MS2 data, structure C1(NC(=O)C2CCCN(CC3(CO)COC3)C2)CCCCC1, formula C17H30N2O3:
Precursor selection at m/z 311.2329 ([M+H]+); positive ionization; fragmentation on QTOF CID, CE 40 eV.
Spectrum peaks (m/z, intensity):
84.0812 9
98.0969 46
112.0763 11
123.0922 15
124.0761 9
126.0919 24
141.1027 7
154.1229 13
180.1388 10
182.1180 50
184.1337 44
211.1441 24
212.1348 11
223.1809 68
229.1550 8
311.2332 100
